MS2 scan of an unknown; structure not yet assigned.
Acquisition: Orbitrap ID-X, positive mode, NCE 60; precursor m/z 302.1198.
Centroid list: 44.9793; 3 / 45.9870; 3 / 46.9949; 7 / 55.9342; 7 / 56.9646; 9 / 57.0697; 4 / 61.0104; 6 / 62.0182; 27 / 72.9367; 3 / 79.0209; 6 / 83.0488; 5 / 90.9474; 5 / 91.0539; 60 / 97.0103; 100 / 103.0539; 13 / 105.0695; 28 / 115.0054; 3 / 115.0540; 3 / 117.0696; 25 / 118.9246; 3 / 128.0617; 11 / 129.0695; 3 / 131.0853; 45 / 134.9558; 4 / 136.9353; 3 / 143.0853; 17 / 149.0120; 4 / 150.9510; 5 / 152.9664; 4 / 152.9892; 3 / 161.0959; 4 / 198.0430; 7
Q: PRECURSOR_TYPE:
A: [M+H]+
Q: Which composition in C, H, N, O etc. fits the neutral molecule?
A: C17H19NO2S
Q: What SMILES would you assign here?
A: O=C(NCc1ccsc1)C1(c2ccccc2)CCOCC1
